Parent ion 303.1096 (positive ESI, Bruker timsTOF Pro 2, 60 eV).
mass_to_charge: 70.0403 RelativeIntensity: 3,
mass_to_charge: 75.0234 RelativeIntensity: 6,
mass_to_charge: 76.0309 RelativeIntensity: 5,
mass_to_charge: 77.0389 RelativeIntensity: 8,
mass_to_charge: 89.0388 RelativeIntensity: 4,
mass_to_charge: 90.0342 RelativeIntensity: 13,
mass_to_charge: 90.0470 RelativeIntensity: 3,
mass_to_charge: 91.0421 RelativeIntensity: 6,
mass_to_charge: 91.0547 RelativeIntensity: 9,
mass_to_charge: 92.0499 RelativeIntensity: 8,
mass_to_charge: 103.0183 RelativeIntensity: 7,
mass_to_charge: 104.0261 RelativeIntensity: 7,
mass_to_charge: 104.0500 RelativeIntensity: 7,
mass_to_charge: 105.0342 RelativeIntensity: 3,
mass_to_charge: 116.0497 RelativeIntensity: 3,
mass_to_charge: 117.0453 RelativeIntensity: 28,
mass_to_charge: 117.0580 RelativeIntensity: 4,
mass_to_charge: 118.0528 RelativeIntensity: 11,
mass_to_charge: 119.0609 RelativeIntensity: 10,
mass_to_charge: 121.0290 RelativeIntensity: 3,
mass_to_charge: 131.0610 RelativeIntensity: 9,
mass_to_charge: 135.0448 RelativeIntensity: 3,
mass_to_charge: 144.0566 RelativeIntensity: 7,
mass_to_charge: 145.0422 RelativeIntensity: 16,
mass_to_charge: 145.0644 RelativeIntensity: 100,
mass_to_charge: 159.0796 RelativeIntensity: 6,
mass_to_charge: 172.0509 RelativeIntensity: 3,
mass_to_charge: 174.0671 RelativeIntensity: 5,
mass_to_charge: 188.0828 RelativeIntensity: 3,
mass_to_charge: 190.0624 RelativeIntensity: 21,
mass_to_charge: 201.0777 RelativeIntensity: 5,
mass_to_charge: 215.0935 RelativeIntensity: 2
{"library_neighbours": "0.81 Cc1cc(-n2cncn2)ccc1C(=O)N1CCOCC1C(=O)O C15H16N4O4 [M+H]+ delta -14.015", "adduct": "[M+H]+", "candidate_formulas": "C9H17F3N4O2S (-0.4 ppm), C14H14N4O4 (+2.7 ppm), C13H18O8 (+7.1 ppm), C15H15FN4S (+7.2 ppm), C12H24Cl2O4 (-9.4 ppm); 48 CHNOPSFCl formulas within 10 ppm", "formula": "C14H14N4O4", "smiles": "O=C(O)C1COCCN1C(=O)c1ccc(-n2cncn2)cc1"}
